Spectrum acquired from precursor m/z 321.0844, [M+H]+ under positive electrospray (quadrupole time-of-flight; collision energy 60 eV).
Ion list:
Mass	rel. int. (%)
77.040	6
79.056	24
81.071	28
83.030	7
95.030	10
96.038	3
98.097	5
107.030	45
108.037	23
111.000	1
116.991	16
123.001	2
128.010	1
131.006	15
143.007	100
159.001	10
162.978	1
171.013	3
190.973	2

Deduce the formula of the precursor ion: C13H19ClFN2O2S+
What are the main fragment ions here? 143.007 C7H5ClF+; 131.006 C6H5ClF+; 108.037 C7H5F+; 107.030 C7H4F+; 81.071 C6H9+
Which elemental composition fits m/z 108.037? C7H5F+
Neutral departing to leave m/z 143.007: C6H14N2O2S
Formula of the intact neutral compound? C13H18ClFN2O2S
Rings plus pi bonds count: 5
Present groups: primary amine, sulfonamide, benzene ring, aryl fluoride, aryl chloride
Putative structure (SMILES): Cc1cc(S(=O)(=O)NC2CCCCC2N)c(Cl)cc1F
